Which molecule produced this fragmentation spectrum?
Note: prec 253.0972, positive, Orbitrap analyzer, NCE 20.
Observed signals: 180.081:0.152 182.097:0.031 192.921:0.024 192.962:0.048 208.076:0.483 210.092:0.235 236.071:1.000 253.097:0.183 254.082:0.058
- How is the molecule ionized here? [M+H]+
- Assigned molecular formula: C15H12N2O2
- Proposed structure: NC(=O)N1c2ccccc2CC(=O)c2ccccc21
- Which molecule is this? Oxcarbazepine
